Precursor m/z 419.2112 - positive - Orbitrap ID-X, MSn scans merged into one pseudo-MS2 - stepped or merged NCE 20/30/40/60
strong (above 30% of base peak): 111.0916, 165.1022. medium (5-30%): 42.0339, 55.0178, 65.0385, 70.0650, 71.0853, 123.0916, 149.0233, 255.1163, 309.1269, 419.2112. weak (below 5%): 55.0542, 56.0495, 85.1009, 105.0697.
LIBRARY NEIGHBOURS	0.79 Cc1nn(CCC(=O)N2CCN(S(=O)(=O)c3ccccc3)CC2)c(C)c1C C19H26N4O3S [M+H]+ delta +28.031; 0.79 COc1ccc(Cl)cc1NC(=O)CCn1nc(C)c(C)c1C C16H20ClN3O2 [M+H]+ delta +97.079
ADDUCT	[M+H]+
FORMULA	C21H30N4O3S
FRAGMENTS	165.1022 C9H13N2O+, 111.0916 C6H11N2+, 55.0178 C3H3O+
SMILES	Cc1ccc(S(=O)(=O)N2CCN(C(=O)CCn3nc(C)c(C)c3C)CC2)cc1C
